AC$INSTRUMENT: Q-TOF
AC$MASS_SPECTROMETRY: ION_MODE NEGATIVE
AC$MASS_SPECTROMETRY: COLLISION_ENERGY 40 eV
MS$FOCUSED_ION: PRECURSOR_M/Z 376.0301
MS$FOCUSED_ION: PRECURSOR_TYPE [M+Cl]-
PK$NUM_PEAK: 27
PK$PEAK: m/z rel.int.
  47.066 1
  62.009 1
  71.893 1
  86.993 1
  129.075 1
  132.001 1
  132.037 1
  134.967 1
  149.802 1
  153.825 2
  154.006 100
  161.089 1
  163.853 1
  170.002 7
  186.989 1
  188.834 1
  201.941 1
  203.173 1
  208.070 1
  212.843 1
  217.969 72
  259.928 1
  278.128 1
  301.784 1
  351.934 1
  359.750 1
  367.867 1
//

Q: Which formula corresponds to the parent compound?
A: C14H16ClN3O3S
Q: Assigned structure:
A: N#CCN(C1CCCC1)S(=O)(=O)c1cc(Cl)cc(C(N)=O)c1
